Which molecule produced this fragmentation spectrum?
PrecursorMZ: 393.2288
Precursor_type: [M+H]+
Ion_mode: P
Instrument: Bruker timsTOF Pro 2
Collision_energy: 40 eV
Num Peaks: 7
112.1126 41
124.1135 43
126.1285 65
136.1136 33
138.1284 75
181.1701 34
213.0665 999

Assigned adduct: [M+H]+. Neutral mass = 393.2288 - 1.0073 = 392.2215 Da.
Mass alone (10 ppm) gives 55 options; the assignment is C23H28N4O2, error +0.8 ppm, RDBE 12.
Fragments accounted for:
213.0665 C12H9N2O2+, loss of C11H20N2
138.1284 C9H16N+, loss of C14H13N3O2
126.1285 C8H16N+, loss of C15H13N3O2
124.1135 C8H14N+, loss of C15H15N3O2
112.1126 C7H14N+, loss of C16H15N3O2
These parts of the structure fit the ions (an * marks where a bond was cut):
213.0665 *C(=O)Nc1ccnc(Oc2ccccc2)c1
126.1285 *C1CCCN(C2CC2)C1*
124.1135 *C1CCCN(C2CC2)C1*
Final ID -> O=C(Nc1ccnc(Oc2ccccc2)c1)N1CCC2C(CCCN2C2CC2)C1 | C23H28N4O2
